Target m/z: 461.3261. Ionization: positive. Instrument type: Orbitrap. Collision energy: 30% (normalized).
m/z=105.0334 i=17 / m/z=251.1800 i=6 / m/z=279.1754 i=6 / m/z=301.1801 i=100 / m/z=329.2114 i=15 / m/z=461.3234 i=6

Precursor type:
[M+H-H2O]+
Determine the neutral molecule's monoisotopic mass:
478.3294
Which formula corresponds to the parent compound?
C28H46O6
Fragment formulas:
329.2114 C21H29O3+; 301.1801 C19H25O3+; 105.0334 C7H5O+
Please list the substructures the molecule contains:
ketone, alcohol, steroid-type tetracycle
Annotated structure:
CC(C)C(C)CC(O)C(C)(O)C1CCC2(O)C3=CC(=O)C4CC(O)C(O)CC4(C)C3CCC12C
